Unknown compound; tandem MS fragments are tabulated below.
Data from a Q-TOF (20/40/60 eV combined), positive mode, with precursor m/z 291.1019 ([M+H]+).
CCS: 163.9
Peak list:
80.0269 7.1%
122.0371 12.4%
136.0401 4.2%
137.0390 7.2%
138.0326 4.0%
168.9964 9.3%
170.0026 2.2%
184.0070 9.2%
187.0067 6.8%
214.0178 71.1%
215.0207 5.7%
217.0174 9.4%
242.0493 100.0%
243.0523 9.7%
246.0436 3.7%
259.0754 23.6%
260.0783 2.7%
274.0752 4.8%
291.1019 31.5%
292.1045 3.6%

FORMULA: C11H18N2O5S
SMILES: COC(=O)c1c(C)oc(C)c1S(=O)(=O)NCCCN
